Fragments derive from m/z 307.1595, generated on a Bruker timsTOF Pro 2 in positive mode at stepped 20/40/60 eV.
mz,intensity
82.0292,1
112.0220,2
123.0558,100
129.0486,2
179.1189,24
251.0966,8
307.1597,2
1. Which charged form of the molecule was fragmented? [M+H]+
2. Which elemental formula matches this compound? C15H22N4OS
3. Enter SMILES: Cc1csc(CNC(=O)c2c(C)nn(C(C)(C)C)c2C)n1
